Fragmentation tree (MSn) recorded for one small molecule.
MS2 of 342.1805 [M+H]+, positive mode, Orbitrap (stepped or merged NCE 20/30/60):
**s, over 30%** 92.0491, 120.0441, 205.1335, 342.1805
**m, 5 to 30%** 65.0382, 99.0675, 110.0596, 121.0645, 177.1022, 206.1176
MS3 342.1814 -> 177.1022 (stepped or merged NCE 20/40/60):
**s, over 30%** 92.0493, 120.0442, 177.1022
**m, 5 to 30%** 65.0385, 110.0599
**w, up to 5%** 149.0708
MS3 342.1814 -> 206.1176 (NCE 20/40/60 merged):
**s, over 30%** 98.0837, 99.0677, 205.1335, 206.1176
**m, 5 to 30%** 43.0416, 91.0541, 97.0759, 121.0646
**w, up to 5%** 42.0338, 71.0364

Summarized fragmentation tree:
C19H24N3O3+ -(C9H11NO2)-> C10H13N2O+
C19H24N3O3+ -(C7H8N2O)-> C12H16NO2+
What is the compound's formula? C19H23N3O3. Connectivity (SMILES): C(CNC(=O)COc1cccc(C)c1)CNC(=O)c1ccc(C)nc1.
